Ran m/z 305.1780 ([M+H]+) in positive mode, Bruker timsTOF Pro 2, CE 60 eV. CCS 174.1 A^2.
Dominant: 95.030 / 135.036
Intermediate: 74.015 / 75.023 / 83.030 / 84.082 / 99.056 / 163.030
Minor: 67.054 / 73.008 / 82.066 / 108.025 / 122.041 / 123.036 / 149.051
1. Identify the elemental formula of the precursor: C16H22FN4O+
2. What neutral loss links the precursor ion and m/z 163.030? C8H18N2
3. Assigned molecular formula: C16H21FN4O
4. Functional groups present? secondary amine; aniline nitrogen; benzene ring; piperidine; aryl fluoride
5. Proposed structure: CC(C)NC1CCN(c2nc(-c3ccc(F)cc3)no2)CC1
